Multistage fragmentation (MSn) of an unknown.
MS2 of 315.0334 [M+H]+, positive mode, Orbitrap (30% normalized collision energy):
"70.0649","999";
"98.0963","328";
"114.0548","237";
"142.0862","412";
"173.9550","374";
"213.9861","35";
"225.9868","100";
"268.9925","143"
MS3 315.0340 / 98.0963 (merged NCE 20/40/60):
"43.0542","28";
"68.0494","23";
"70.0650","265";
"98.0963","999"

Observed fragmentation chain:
C12H16BrN2O3+, minus C6H4BrNO3 gives C6H12N+
FORMULA: C12H15BrN2O3
SMILES: CCOC(=O)N1CCC(Oc2ccc(Br)cn2)C1
